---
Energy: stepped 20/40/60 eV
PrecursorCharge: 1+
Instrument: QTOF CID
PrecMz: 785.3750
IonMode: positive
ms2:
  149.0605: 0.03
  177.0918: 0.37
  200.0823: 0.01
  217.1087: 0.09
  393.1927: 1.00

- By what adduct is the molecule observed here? [2M+H]+
- Which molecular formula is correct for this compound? C22H24N4O3
- Calculate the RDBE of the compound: 13
- Structure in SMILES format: C1(NC(=O)c2ccc(-c3n[nH]c(CC)n3)cc2)CCOc2ccc(OCC)cc21
